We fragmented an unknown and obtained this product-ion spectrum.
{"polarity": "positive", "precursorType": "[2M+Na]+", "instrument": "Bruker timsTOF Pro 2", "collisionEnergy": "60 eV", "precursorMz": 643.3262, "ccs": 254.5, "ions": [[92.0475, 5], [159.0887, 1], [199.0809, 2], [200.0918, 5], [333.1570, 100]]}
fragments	333.1570 C19H22N2NaO2+, 92.0475 C4H7NNa+
formula	C19H22N2O2
rdbe	10
groups	amide, benzene ring, pyrrolidine
smiles	O=C(COc1ccc2c(c1)CCC2)N1CCCC1c1ccc[nH]1
